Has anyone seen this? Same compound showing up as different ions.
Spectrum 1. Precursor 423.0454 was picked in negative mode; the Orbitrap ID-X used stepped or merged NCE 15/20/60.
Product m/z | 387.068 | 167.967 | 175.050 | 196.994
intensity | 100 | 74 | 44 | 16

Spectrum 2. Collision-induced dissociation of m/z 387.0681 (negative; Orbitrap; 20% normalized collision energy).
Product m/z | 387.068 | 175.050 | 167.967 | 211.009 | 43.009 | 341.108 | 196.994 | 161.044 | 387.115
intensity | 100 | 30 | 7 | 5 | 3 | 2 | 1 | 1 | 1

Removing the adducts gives 388.0760 from 423.0454 as [M+Cl]-, 388.0754 from 387.0681 as [M-H]-.
Formula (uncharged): C18H17ClN4O2S. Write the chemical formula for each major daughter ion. from the [M+Cl]- precursor, 387.068 C18H16ClN4O2S-; 196.994 C8H6ClN2S-. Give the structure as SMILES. s1c(N(C)CC(=O)Nc2ccc(NC(C)=O)cc2)nc2c(Cl)cccc12.
